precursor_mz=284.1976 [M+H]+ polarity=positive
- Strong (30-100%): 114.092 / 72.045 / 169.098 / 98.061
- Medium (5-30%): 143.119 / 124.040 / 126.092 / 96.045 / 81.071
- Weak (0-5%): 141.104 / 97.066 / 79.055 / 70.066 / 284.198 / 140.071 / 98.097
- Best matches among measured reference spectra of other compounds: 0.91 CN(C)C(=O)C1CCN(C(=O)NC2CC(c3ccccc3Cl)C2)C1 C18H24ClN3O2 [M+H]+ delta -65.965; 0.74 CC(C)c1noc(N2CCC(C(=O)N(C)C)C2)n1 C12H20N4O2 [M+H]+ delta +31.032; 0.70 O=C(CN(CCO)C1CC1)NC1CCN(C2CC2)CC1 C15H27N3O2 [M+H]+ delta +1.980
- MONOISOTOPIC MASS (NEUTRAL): 283.1896
- Proposed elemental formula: C14H25N3O3
- How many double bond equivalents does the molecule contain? 4
- Groups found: amide, urea, pyrrolidine
- Report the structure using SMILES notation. CCC1OCCC1NC(=O)N1CCC(C(=O)N(C)C)C1
- Instrument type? Bruker timsTOF Pro 2
- Energy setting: 40 eV
- CCS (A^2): 166.6
